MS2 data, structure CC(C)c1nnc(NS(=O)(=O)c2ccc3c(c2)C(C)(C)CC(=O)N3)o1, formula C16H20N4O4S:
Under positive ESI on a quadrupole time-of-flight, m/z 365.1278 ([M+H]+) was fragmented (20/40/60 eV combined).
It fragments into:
130.066	16
131.073	17
132.081	49
159.068	18
174.092	46
190.086	56
238.054	100
365.128	40
